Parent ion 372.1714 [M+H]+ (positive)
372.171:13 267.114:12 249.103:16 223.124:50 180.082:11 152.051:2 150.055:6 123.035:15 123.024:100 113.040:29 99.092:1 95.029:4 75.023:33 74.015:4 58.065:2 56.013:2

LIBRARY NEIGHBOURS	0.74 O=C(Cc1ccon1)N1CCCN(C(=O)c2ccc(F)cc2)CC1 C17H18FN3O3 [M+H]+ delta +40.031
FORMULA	C20H22FN3O3
FRAGMENTS	249.103 C13H14FN2O2+; 223.124 C12H16FN2O+; 180.082 C10H11FNO+; 150.055 C8H8NO2+; 123.024 C7H4FO+; 95.029 C6H4F+; 75.023 C6H3+
RDBE	11
GROUPS	amide, methoxy, urea, benzene ring, aryl fluoride
SMILES	COc1ccccc1NC(=O)N1CCCN(C(=O)c2cccc(F)c2)CC1
INSTRUMENT	Orbitrap ID-X, MSn scans merged into one pseudo-MS2
COLLISION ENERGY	merged NCE 15/20/30/40/60
